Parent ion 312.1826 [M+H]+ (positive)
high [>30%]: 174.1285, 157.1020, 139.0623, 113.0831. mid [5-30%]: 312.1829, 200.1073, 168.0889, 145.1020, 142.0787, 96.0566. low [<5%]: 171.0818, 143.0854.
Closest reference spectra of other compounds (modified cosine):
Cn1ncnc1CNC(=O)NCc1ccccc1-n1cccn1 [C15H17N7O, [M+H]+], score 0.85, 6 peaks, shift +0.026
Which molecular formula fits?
C17H21N5O
Enter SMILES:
Cc1cccc(C2=CCN(C(=O)NCc3ncn(C)n3)CC2)c1
Instrument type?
Bruker timsTOF Pro 2
Collision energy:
20 eV
Collision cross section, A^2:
183.3
